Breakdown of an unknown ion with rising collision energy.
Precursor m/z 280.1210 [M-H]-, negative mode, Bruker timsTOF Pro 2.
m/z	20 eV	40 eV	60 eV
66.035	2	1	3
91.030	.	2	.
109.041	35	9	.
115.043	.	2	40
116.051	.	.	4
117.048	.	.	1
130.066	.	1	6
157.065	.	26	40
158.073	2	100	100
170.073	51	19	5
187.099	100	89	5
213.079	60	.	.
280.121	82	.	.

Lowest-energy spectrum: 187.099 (C10H11N4-) on top. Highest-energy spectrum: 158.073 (C9H8N3-) on top.
Fragments	213.079 C11H9N4O-, 187.099 C10H11N4-, 170.073 C10H8N3-, 158.073 C9H8N3-, 109.041 C5H5N2O-
Formula	C15H15N5O
Smiles	O=C(NCCc1nc(-c2ccccc2)n[nH]1)c1ccc[nH]1
